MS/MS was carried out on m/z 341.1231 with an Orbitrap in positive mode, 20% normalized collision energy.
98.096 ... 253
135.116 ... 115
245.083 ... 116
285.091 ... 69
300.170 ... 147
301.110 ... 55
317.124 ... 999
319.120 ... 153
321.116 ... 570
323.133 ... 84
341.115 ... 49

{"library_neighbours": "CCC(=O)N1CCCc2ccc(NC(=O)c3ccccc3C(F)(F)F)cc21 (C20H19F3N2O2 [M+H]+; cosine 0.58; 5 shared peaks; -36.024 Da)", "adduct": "[M+H]+", "neutral_mass": "340.1147", "candidate_formulas": "C11H21ClN4O6 (+2.5 ppm), C15H15F3N4O2 (+3.3 ppm), C17H16N4O4 (-3.9 ppm); 38 CHNOPSFCl formulas within 5 ppm", "formula": "C15H15F3N4O2", "rdbe": "9", "smiles": "c1(C(=O)Nc2ccc(NC(=O)CC)cc2)cc(C(F)(F)F)nn1C"}
